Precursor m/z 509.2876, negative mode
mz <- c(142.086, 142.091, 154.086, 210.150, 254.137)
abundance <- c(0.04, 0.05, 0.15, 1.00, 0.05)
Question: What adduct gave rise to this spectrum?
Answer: [2M-H]-
Question: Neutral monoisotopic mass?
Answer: 255.1471
Question: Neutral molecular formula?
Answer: C13H21NO4
Question: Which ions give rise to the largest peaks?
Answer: 254.137 C13H20NO4-, 210.150 C12H20NO2-, 154.086 C8H12NO2-
Question: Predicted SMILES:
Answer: CC1CCC(C(=O)O)CN1C(=O)C1CCCOC1
Question: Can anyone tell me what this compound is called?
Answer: 6-methyl-1-(oxane-3-carbonyl)piperidine-3-carboxylic acid
Question: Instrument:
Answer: Bruker timsTOF Pro 2
Question: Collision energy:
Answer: 60 eV
Question: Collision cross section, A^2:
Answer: 225.7
